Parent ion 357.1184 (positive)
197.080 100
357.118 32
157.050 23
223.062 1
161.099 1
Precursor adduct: [M+Na]+
Give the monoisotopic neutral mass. 334.1291
Formulas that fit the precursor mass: C16H14N8O (+0.4 ppm), C10H21F3N4O3S (+1.6 ppm), C20H21ClF2 (-2.4 ppm), C11H22F3N2O4P (+6.7 ppm), C20H18N2O3 (-7.7 ppm); 62 CHNOPSFCl formulas within 10 ppm
Neutral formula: C16H14N8O
What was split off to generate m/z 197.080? C7H4N4O
Canonical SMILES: O=C(NCc1nncn1-c1ccccc1)Nc1nc2ccccn2n1
MS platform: Bruker timsTOF Pro 2
CE: 20/40/60 eV combined
Collision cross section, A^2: 186.7
